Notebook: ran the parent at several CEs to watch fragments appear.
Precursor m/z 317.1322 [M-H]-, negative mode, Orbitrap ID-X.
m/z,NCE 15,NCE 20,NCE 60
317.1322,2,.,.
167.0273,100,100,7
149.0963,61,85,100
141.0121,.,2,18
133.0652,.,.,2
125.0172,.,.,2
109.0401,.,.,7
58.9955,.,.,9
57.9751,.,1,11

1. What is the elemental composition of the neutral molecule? C17H22N2O2S
2. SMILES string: Cc1ccc(C(C)C)c(OCCSc2nc(=O)cc(C)[nH]2)c1
